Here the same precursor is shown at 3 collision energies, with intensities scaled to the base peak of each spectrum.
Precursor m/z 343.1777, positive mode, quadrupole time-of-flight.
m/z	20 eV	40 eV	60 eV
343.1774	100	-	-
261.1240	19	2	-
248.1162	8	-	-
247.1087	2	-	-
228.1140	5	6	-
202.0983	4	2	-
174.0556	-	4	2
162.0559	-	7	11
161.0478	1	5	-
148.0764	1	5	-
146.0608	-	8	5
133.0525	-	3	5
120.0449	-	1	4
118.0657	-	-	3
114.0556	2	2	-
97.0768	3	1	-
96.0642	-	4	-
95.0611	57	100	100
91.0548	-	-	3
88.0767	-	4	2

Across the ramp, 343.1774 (C18H23N4O3+) is the base peak at the low end and 95.0611 (C5H7N2+) at the high end.
adduct	[M+H]+
formula	C18H22N4O3
smiles	Cn1nccc1CN1CC(C(=O)N2CCOCC2)Oc2ccccc21
